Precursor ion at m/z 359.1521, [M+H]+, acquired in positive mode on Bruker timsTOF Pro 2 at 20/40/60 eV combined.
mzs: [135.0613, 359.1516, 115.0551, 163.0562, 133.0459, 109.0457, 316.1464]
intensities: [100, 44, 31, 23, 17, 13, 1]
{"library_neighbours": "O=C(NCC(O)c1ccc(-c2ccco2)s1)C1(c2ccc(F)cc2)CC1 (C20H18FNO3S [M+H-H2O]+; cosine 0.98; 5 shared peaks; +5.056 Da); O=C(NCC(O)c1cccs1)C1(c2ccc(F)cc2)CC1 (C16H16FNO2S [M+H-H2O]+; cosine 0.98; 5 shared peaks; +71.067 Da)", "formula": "C18H19FN4O3", "smiles": "c1cccc(F)c1C1(C(=O)N2CC3COCC3(c3nnc(N)o3)C2)CC1"}
